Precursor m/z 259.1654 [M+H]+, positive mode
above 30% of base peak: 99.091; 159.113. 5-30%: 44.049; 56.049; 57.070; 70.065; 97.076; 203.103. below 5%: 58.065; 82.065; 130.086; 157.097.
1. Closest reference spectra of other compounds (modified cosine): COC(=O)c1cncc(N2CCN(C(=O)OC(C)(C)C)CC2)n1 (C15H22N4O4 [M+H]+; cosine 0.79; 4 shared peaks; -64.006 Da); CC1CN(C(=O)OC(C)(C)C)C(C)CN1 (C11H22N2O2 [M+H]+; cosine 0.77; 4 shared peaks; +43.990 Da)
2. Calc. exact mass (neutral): 258.1580
3. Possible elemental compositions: C12H22N2O4 (+0.6 ppm), C13H18N6 (-4.5 ppm)
4. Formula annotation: C12H22N2O4
5. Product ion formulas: 203.103 C8H15N2O4+, 159.113 C7H15N2O2+, 99.091 C5H11N2+, 70.065 C4H8N+, 56.049 C3H6N+
6. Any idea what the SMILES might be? C1C(C(=O)OC)NCC(C)N1C(=O)OC(C)(C)C
7. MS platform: Orbitrap ID-X
8. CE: NCE 15/20/60 merged
